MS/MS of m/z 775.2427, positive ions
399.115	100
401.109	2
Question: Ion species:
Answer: [2M+Na]+
Question: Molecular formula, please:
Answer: C19H21FN2O3S
Question: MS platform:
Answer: Bruker timsTOF Pro 2
Question: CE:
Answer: 40 eV
Question: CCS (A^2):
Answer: 266.0
